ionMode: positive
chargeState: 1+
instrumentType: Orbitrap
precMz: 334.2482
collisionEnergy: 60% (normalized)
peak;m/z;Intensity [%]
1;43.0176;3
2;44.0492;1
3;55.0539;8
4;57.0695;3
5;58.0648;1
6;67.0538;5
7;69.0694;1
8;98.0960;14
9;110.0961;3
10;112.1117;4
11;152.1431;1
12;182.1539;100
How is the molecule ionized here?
[M+H]+
Provide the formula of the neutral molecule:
C19H31N3O2
What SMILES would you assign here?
CC(C)(C)c1ccc(OCC2CCN(CC3CCOC3)CC2)nn1
